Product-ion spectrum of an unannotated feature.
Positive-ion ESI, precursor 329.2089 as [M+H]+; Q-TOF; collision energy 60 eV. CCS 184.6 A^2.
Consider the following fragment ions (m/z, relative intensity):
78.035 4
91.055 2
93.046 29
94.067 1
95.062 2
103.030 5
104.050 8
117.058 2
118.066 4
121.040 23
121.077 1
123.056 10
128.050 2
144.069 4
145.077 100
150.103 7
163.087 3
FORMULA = C17H24N6O
SMILES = N(c1ncccc1C(=O)NC1CCCn2nc(CC)nc21)C(C)C
